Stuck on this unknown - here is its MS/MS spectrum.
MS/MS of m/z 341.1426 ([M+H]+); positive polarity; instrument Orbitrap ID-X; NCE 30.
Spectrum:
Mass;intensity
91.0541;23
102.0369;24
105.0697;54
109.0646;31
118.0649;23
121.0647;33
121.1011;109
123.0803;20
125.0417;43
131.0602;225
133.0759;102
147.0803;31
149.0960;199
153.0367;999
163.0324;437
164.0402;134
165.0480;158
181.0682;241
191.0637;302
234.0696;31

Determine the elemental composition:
C18H20N4OS
Output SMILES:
Cc1ccc(-n2nnnc2SCCOc2ccc(C)c(C)c2)cc1
